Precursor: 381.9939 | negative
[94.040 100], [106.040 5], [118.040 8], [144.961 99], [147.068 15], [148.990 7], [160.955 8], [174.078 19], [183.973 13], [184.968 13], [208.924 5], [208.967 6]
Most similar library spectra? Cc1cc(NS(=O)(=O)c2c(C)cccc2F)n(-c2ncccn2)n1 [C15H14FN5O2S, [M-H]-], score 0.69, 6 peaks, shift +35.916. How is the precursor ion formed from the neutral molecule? [M-H]-. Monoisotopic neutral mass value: 383.0011. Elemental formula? C14H11Cl2N5O2S. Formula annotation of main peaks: 208.924 C6H3Cl2O2S-; 174.078 C8H8N5-; 147.068 C7H7N4-; 144.961 C6H3Cl2-; 94.040 C4H4N3-. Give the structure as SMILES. c1(Cl)cc(Cl)cc(S(=O)(=O)Nc2cc(C)nn2-c2ncccn2)c1. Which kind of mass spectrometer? Bruker timsTOF Pro 2. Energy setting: 60 eV. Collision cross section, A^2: 181.4.
